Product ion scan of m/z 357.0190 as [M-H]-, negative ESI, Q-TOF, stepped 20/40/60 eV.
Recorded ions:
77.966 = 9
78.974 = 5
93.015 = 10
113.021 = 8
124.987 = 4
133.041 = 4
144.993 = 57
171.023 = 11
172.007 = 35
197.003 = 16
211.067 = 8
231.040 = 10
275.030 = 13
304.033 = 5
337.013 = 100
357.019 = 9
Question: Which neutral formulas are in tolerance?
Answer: C14H12F2N2O3S2 (+1.5 ppm), C18H12Cl2N2O2 (-3.6 ppm), C8H17ClFO10P (+8.6 ppm); 171 CHNOPSFCl formulas within 10 ppm
Question: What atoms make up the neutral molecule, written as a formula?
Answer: C14H12F2N2O3S2
Question: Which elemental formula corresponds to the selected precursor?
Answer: C14H11F2N2O3S2-
Question: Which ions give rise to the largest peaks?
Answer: 337.013 C14H10FN2O3S2-, 197.003 C7H5N2O3S-, 171.023 C6H7N2O2S-
Question: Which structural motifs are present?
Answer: amide; sulfonamide; thioether; benzene ring; aryl fluoride
Question: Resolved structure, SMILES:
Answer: NS(=O)(=O)c1ccc(NC(=O)CSc2ccc(F)cc2F)cc1
